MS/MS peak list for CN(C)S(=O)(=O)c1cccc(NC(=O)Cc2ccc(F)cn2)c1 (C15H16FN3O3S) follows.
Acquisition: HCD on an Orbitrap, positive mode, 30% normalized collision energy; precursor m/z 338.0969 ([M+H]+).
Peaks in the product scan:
# peak_mz | intensity [%] | Ion
110.0400 | 2 | C6H5FN+
128.0505 | 100 | 
138.0349 | 38 | C7H5FNO+
156.0454 | 11 | 
201.0692 | 5 | C8H13N2O2S+
